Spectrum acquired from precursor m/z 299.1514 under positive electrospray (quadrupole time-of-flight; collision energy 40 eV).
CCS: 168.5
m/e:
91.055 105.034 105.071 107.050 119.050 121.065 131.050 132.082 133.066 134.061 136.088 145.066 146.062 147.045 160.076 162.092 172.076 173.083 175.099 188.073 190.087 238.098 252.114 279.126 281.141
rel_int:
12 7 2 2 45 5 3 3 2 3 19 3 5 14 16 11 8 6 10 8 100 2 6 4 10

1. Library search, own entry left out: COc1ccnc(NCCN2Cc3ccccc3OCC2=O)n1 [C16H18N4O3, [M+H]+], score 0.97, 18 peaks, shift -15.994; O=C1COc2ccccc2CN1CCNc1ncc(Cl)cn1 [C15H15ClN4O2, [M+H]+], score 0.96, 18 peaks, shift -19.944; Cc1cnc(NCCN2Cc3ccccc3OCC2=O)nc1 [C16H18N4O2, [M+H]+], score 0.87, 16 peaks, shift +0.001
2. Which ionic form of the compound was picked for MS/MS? [M+H]+
3. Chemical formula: C16H18N4O2
4. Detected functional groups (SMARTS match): lactam, benzene ring, pyrimidine
5. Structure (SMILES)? Cc1ccnc(NCCN2Cc3ccccc3OCC2=O)n1
